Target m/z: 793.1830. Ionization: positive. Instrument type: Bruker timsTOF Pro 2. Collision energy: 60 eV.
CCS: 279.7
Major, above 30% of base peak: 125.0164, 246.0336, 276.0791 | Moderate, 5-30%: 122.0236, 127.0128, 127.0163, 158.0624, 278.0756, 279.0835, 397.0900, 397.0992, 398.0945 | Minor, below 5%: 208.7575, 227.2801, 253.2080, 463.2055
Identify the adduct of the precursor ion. [2M+H]+
Monoisotopic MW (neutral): 396.0877
Formula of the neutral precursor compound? C21H17ClN2O4
Major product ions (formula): 125.0164 C7H6Cl+, 122.0236 C6H4NO2+
Which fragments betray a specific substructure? 125.0164 = chlorobenzyl
Predicted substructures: amide; benzene ring; pyridine; aryl chloride
Putative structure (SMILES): O=C(Nc1cccc2c1OCCO2)c1ccc(=O)n(Cc2ccccc2Cl)c1
What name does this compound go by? 1-[(2-chlorophenyl)methyl]-N-(2,3-dihydro-1,4-benzodioxin-5-yl)-6-oxo-1,6-dihydropyridine-3-carboxamide
